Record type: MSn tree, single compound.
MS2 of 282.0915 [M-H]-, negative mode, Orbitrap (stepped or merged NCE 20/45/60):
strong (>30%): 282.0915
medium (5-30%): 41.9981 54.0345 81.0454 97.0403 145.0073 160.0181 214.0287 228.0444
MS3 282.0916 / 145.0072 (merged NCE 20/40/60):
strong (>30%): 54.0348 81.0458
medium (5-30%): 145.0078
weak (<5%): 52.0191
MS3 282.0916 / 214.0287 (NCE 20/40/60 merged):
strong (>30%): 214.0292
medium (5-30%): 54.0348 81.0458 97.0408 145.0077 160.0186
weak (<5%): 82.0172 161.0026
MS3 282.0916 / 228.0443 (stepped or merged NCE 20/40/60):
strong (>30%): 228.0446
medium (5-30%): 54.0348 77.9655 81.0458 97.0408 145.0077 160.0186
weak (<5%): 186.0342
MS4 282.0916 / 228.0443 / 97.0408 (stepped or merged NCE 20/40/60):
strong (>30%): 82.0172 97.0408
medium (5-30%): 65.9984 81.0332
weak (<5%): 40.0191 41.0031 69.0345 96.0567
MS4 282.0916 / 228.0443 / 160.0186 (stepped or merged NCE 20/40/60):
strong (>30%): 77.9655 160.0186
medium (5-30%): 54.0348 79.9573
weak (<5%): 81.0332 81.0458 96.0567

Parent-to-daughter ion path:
C12H16N3O3S-, minus C8H11NO gives C4H5N2O2S-
C12H16N3O3S-, minus C5H8 gives C7H8N3O3S-
C12H16N3O3S-, minus C4H6 gives C8H10N3O3S-, minus C4H4O gives C4H6N3O2S-
Best-fit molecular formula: C12H17N3O3S. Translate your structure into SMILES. CC1CC=CCC1C(=O)NS(=O)(=O)c1ccnn1C.
